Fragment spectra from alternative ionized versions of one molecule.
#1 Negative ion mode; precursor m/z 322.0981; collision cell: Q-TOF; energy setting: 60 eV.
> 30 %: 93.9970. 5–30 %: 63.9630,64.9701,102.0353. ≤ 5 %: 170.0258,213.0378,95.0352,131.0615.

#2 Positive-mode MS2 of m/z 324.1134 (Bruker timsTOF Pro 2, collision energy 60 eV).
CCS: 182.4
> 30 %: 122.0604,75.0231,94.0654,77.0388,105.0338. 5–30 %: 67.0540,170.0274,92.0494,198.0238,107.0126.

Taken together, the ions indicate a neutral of 323.1054 from 322.0981 as [M-H]-, 323.1061 from 324.1134 as [M+H]+.
{"formula": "C13H17N5O3S", "fragments": "from the [M-H]- precursor, 102.0353 C7H4N-; 93.9970 CH4NO2S-; 64.9701 HO2S-; 63.9630 O2S-", "smiles": "CCn1cnnc1CNC(=O)c1cccc(S(=O)(=O)NC)c1"}
